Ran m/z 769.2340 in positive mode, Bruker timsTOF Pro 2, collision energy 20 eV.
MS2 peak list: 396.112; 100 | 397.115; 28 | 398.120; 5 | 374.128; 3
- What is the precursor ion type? [2M+Na]+
- Give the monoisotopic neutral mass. 373.1227
- Formula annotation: C22H16FN3O2
- MS2 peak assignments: 396.112 C22H16FN3NaO2+
- From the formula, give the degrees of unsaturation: 16
